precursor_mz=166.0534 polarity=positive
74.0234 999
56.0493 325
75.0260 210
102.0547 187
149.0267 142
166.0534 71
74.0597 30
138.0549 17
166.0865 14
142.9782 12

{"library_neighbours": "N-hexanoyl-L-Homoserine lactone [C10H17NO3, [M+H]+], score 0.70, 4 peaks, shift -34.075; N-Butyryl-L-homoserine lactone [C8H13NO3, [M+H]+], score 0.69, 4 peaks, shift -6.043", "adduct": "[M+H]+", "candidate_formulas": "C5H11NO3S (+1.0 ppm), C5H9ClFN3 (-4.7 ppm)", "formula": "C5H11NO3S", "fragments": "149.0267 C5H9O3S+; 102.0547 C4H8NO2+; 75.0260 C3H7S+; 74.0234 C2H4NO2+; 56.0493 C3H6N+", "class": "Organic acids and derivatives > Carboxylic acids and derivatives > Amino acids, peptides, and analogues", "np_class": "Amino acids and Peptides > Small peptides > Aminoacids", "smiles": "C[S+]([O-])CCC(N)C(=O)O", "main_genus": "Bombyx", "instrument": "Orbitrap ID-X", "collision_energy": "NCE 20"}
